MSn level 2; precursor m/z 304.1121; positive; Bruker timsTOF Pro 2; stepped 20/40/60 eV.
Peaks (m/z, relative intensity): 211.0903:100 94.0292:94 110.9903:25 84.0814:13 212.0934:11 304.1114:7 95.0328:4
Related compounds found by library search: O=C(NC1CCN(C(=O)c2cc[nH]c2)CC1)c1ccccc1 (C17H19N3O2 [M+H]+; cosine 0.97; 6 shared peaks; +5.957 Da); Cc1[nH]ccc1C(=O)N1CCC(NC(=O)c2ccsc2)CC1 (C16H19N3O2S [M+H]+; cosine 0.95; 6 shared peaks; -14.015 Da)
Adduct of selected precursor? [M+H]+
Neutral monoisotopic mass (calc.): 303.1041
Formulas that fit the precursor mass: C8H17N9S2 (0.0 ppm), C15H17N3O2S (+2.2 ppm), C20H14FNO (-3.7 ppm), C16H18NO3P (+7.9 ppm), C7H16ClF2N7O2 (+8.6 ppm); 44 CHNOPSFCl formulas within 10 ppm
Predicted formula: C15H17N3O2S
Any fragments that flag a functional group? 84.0814 = tetrahydropyridinium (piperidine type)
Assigned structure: O=C(NC1CCN(C(=O)c2cc[nH]c2)CC1)c1ccsc1
